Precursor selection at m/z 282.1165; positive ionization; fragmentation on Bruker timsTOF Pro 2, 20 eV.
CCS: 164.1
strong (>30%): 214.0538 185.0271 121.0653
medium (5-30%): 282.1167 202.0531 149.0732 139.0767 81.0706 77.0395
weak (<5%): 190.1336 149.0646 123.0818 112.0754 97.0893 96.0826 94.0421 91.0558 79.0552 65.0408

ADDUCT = [M+H-H2O]+
NEUTRAL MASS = 299.1191
PRECURSOR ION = C14H20NO3S+
FRAGMENTS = 214.0538 C9H12NO3S+, 202.0531 C8H12NO3S+, 185.0271 C8H9O3S+, 121.0653 C8H9O+, 81.0706 C6H9+
FORMULA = C14H21NO4S
GROUPS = alcohol; sulfonamide; benzene ring
SMILES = CCOc1cccc(S(=O)(=O)NCC2CCCC2O)c1
